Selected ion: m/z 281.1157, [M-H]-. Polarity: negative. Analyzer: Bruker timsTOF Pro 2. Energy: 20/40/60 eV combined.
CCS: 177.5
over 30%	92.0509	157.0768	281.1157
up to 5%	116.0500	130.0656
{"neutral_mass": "282.1229", "formula": "C14H14N6O", "fragments": "157.0768 C10H9N2-", "smiles": "c1(-n2nc(C(=O)Nc3nncn3C)cc2C)ccccc1"}
